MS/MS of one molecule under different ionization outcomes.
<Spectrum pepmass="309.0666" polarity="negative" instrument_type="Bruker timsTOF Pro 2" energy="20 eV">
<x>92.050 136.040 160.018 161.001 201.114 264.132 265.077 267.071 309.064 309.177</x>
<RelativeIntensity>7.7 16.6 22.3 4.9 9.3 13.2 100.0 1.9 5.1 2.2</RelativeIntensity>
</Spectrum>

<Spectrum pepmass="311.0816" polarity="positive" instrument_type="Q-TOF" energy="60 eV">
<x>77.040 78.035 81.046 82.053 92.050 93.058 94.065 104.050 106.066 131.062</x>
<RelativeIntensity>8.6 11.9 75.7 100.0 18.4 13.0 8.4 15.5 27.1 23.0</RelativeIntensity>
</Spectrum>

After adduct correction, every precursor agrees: 310.0739 from 309.0666 as [M-H]-, 310.0743 from 311.0816 as [M+H]+.
Provide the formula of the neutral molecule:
C12H14N4O4S
Main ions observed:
from the [M+H]+ precursor, 131.062 C8H7N2+, 106.066 C7H8N+, 92.050 C6H6N+, 82.053 C4H6N2+, 81.046 C4H5N2+
Write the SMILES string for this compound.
n1c(CCNS(=O)(=O)c2cn(C)cn2)cccc1C(=O)O
What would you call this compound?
6-[2-(1-methyl-1H-imidazole-4-sulfonamido)ethyl]pyridine-2-carboxylic acid
